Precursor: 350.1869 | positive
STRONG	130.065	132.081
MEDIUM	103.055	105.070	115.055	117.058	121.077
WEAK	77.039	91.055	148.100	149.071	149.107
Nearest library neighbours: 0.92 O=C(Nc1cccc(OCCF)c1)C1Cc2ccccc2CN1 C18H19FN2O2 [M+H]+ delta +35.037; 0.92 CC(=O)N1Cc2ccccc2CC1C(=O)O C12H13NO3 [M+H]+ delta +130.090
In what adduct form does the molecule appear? [M+H]+
Elemental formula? C21H23N3O2
Compound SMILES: CC(=O)N1CCCc2cc(NC(=O)C3Cc4ccccc4CN3)ccc21
MS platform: Bruker timsTOF Pro 2
CE: 60 eV
Collision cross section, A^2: 187.5
